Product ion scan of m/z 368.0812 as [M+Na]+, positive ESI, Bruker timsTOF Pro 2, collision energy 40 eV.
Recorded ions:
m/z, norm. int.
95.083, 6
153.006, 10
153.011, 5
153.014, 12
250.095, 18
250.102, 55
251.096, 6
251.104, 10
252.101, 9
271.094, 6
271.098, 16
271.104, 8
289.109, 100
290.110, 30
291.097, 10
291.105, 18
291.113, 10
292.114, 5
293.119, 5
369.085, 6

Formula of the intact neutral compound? C14H20ClN3O3S. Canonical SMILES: Cc1ccc(C(=O)N2CCCCC2CNS(N)(=O)=O)c(Cl)c1. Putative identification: N-{[1-(2-chloro-4-methylbenzoyl)piperidin-2-yl]methyl}aminosulfonamide.
